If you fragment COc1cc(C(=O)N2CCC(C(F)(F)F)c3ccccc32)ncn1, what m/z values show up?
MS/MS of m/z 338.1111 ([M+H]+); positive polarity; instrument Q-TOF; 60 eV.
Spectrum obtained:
<x>82.029 105.070 109.040 111.056 115.054 117.058 124.051 125.035 130.065 131.072 132.081 133.047 145.025 150.072 152.030 172.037 180.063 200.068 201.077 228.063</x>
<rel>86.4 3.6 17.0 2.9 7.0 17.2 3.2 4.4 16.0 10.4 100.0 3.1 2.7 2.9 3.7 13.6 8.2 18.6 7.8 7.9</rel>
<assignment>"" "C8H9+" "C5H5N2O+" "" "C9H7+" "C8H7N+" "" "C5H5N2O2+" "C9H8N+" "C9H9N+" "" "" "" "" "C8H4F2N+" "C8H5F3N+" "" "C10H9F3N+" "C10H10F3N+" "C11H9F3NO+"</assignment>
CCS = 167.3
